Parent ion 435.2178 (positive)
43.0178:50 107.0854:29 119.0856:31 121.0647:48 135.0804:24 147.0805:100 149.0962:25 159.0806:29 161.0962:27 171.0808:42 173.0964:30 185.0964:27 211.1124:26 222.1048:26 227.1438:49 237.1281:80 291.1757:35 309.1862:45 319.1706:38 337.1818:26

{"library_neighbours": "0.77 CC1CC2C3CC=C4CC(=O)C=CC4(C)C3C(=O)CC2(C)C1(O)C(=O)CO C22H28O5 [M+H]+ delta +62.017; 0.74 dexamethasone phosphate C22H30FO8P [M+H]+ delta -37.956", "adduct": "[M+H]+", "formula": "C24H31FO6", "fragments": "237.1281 C14H18FO2+; 147.0805 C10H11O+; 43.0178 C2H3O+", "smiles": "CC(=O)OCC(=O)C1(O)C(C)CC2C3CCC4=CC(=O)C=CC4(C)C3(F)C(O)CC21C", "name": "Dexamethasone acetate", "instrument": "Orbitrap ID-X", "collision_energy": "NCE 20/30/60 merged"}
